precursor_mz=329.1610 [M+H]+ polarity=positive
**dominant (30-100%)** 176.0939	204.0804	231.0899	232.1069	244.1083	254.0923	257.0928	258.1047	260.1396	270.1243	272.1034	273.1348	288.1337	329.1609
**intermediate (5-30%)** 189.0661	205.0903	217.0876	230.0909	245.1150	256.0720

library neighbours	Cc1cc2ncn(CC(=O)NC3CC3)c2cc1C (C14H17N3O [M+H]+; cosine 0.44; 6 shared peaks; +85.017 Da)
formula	C17H20N4O3
fragments	273.1348 C14H17N4O2+, 256.0720 C13H10N3O3+, 176.0939 C10H12N2O+
smiles	CCc1onc(C)c1NC(=O)c1cc(C(C)C)nc2onc(C)c12
instrument	Bruker timsTOF Pro 2
collision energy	20/40/60 eV combined
ccs	173.4
